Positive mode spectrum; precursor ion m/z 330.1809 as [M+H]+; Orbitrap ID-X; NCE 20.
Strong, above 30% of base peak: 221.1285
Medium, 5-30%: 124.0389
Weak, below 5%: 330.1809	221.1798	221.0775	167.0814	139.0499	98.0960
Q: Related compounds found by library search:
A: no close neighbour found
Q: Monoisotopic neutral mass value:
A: 329.1739
Q: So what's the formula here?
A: C18H23N3O3
Q: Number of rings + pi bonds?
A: 9
Q: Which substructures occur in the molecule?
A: amide; pyridine; piperidine
Q: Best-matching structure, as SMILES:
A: Cc1cc(OCC2CCCN(C(=O)c3c(C)noc3C)C2)ccn1
